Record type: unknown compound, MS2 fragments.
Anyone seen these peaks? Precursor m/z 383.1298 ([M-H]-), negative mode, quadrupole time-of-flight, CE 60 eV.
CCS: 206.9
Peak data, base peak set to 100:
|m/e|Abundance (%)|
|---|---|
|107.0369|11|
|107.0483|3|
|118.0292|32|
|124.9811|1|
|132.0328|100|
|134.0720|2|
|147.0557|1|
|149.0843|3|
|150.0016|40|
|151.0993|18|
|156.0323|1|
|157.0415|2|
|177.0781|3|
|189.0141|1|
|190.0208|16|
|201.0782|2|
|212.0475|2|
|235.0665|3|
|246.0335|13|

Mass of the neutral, [M-H]- basis: 383.1298 + 1.0073 = 384.1371 Da
Accurate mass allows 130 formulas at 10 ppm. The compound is C18H20N6O2S (+0.6 ppm, 12 rings plus double bonds).
Assigned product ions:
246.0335 C11H8N3O2S-, loss of C7H11N3
190.0208 C7H4N5S-, loss of C11H15NO2
177.0781 C8H9N4O-, loss of C10H10N2OS
151.0993 C7H11N4-, loss of C11H8N2O2S
150.0016 C7H4NOS-, loss of C11H15N5O
107.0483 C7H7O-, loss of C11H12N6OS
107.0369 C4H3N4-, loss of C14H16N2O2S
Pieces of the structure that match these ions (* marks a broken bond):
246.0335 *N(*)C(=O)c1csc(Nc2ccc(OC)cc2)n1
177.0781 *C(=O)N1CCCCC1c1nc[nH]n1
151.0993 *N1CCCCC1c1nc[nH]n1
107.0483 *c1ccc(OC)cc1
Hence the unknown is COc1ccc(Nc2nc(C(=O)N3CCCCC3c3nc[nH]n3)cs2)cc1, corresponding to C18H20N6O2S.
